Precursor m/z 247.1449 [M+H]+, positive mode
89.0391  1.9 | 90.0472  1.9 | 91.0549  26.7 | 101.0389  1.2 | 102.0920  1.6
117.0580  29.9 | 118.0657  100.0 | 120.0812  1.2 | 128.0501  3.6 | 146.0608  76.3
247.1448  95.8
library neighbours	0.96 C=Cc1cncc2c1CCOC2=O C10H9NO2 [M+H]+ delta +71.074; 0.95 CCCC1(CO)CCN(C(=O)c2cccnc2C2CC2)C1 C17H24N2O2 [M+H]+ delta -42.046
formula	C14H18N2O2
smiles	O=C(NCC1CCOC1)C1CC1c1cccnc1
instrument	Bruker timsTOF Pro 2
collision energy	20/40/60 eV combined
ccs	164.6
